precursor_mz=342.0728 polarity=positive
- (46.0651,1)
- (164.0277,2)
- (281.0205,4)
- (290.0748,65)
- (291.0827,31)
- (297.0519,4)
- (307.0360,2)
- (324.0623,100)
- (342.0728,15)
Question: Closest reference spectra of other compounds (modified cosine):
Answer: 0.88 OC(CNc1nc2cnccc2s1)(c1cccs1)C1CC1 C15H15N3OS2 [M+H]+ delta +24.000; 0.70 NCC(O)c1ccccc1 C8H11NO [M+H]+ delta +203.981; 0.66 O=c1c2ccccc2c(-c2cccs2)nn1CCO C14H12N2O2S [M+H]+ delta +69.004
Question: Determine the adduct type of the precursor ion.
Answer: [M+H]+
Question: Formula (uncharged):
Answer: C17H15N3OS2
Question: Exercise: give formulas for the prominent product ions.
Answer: 324.0623 C17H14N3S2+
Question: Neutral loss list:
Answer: H2O (water) to 324.0623
Question: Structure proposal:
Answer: CC(O)(CNc1nc2cnccc2s1)c1cc2ccccc2s1
Question: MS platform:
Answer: Orbitrap ID-X
Question: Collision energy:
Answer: NCE 30%
